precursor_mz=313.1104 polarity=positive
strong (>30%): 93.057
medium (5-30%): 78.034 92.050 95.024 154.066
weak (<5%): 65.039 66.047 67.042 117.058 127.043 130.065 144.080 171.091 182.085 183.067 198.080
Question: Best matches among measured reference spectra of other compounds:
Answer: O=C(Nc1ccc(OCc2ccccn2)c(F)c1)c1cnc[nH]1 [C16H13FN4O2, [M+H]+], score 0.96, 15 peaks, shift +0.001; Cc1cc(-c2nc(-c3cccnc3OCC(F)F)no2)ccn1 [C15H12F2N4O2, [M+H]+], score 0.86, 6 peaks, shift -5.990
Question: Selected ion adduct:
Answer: [M+H]+
Question: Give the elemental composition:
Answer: C16H13FN4O2
Question: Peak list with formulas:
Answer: 95.024 C4H3N2O+; 92.050 C6H6N+; 78.034 C5H4N+
Question: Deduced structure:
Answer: O=C(Nc1ccc(OCc2ccccn2)c(F)c1)c1cc[nH]n1
Question: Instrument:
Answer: Bruker timsTOF Pro 2
Question: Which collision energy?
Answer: 60 eV
Question: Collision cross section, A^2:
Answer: 176.9
